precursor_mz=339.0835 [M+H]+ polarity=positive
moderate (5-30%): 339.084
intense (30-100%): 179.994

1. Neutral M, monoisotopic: 338.0759
2. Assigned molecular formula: C15H18N2O3S2
3. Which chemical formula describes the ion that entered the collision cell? C15H19N2O3S2+
4. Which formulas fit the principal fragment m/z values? 179.994 C8H6NS2+
5. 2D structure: COC(=O)C1CN(Cc2cnc(-c3cccs3)s2)CC(C)O1
6. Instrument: Bruker timsTOF Pro 2
7. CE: 20 eV
8. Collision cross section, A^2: 239.9
